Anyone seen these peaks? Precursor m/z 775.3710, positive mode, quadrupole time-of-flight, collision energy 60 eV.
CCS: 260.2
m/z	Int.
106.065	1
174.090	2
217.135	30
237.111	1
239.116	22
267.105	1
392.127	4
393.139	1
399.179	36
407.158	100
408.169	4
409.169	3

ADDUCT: [2M+Na]+
FORMULA: C22H24N4O2
FRAGMENTS: 399.179 C22H24N4NaO2+; 239.116 C13H16N2NaO+; 217.135 C13H17N2O+
GROUPS: amide; tertiary amine; benzene ring; piperidine
SMILES: Cc1ccc(-c2noc(CN3CCCC(C(=O)Nc4ccccc4)C3)n2)cc1
